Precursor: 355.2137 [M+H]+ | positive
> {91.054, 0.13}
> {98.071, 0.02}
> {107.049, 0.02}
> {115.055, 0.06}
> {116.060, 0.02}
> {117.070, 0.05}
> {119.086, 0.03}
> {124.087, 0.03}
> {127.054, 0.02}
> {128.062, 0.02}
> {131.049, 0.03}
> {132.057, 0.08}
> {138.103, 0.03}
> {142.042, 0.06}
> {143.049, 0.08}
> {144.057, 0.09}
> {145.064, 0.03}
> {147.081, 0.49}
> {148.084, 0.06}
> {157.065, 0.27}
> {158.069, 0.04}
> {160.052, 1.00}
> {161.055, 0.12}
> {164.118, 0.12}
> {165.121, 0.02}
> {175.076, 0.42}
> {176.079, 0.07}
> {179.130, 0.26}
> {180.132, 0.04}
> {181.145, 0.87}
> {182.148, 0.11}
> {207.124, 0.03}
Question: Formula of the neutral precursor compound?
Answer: C20H26N4O2
Question: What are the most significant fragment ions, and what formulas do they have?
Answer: 181.145 C9H17N4+, 160.052 C8H6N3O+, 147.081 C10H11O+
Question: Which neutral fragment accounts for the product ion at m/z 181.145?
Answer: C11H10O2
Question: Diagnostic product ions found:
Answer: 91.054 = benzyl/tropylium
Question: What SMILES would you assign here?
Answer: CCc1nc(C2CCN(C(=O)C3CC3c3ccc(OC)cc3)CC2)n[nH]1
Question: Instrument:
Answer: Bruker timsTOF Pro 2
Question: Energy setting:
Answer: 40 eV
Question: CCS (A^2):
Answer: 190.4
